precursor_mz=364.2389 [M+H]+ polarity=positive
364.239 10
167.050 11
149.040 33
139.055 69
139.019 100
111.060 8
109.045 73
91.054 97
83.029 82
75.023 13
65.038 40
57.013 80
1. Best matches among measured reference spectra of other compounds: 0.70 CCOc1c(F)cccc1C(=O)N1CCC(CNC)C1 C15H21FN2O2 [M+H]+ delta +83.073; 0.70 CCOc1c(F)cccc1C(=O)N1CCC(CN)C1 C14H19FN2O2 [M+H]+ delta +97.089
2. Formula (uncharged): C20H30FN3O2
3. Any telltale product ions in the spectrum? 109.045 = fluorobenzyl
4. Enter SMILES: CCOc1c(F)cccc1C(=O)N1CCC(CN2CCN(C)CC2)CC1
5. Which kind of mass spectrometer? Orbitrap ID-X, MSn scans merged into one pseudo-MS2
6. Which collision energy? NCE 20/40/45/60 merged
